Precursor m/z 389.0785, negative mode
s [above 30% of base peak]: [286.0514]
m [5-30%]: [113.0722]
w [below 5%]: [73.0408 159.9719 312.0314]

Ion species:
[M+HCOO]-
Candidate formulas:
C13H12N8O2S (-0.3 ppm), C14H18Cl2N4O2 (-1.1 ppm), C25H12O2 (-10.0 ppm); 106 CHNOPSFCl formulas within 10 ppm
Formula:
C14H18Cl2N4O2
What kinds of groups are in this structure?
amide; aniline nitrogen; urea; benzene ring; pyrrolidine; aryl chloride
Deduced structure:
CNC(=O)NCC(=O)NC1CCN(c2ccc(Cl)cc2Cl)C1
Which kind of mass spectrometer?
Bruker timsTOF Pro 2
Which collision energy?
40 eV
CCS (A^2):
187.4
